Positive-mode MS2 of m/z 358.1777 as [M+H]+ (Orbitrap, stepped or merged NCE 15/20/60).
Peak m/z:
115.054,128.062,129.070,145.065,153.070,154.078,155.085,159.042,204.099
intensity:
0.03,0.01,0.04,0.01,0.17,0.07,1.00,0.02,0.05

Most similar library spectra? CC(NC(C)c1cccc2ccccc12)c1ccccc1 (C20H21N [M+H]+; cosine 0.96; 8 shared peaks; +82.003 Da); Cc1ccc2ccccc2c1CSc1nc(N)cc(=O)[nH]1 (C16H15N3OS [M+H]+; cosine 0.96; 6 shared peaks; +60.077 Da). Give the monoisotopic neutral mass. 357.1704. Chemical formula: C22H22F3N. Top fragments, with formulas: 204.099 C10H13F3N+; 155.085 C12H11+; 154.078 C12H10+; 153.070 C12H9+; 129.070 C10H9+; 115.054 C9H7+. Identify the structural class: Benzenoids > Naphthalenes. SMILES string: CC(NCCCc1cccc(C(F)(F)F)c1)c1cccc2ccccc12. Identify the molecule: Cinacalcet.
